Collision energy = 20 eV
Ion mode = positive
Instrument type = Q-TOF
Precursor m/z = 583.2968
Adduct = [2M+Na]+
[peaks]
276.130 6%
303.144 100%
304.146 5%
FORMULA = C13H20N4O3
